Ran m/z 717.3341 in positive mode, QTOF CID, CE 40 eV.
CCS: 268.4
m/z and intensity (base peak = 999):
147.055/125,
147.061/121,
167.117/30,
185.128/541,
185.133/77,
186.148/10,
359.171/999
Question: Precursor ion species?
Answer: [2M+H]+
Question: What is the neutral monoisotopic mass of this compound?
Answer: 358.1641
Question: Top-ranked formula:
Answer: C18H22N4O4
Question: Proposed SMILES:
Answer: c12ccccc1n(CC(=O)N1CC3COCCC3(C(=O)NC)C1)c(=O)[nH]2
